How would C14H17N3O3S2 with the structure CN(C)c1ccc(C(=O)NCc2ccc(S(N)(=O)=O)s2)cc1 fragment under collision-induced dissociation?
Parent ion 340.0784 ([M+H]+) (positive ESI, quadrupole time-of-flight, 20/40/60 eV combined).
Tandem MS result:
112.0223 24 C5H6NS+
113.0082 11
134.0608 11 C8H8NO+
148.0765 100 C9H10NO+
175.9846 15 C5H6NO2S2+
259.0902 5 C14H15N2OS+
275.0866 7
340.0790 25 C14H18N3O3S2+
